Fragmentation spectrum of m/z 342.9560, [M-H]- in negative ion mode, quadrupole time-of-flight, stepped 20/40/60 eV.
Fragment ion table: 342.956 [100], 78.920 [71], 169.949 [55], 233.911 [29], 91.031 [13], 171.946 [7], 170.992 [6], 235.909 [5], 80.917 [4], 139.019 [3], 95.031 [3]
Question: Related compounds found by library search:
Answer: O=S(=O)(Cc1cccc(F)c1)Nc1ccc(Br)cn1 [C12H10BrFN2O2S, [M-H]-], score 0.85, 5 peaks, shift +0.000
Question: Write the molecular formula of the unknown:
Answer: C12H10BrFN2O2S
Question: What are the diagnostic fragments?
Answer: 78.920 = bromide
Question: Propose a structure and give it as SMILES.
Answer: O=S(=O)(Cc1cccc(F)c1)Nc1ncccc1Br
Question: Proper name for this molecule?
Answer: N-(3-bromopyridin-2-yl)-1-(3-fluorophenyl)methanesulfonamide
